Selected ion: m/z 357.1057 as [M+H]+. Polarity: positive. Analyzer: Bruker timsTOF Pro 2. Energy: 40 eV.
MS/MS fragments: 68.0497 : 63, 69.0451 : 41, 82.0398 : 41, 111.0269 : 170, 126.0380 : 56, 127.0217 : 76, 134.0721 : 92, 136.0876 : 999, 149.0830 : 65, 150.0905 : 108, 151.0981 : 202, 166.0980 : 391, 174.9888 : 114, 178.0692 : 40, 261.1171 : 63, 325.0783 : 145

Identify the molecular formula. C14H20N4O3S2
What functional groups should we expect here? methoxy; sulfonamide; thiophene
Assigned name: N-[2-(methoxymethyl)-5H,6H,7H,8H-[1,2,4]triazolo[1,5-a]pyridin-8-yl]-2,5-dimethylthiophene-3-sulfonamide
Any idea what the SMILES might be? COCc1nc2n(n1)CCCC2NS(=O)(=O)c1cc(C)sc1C
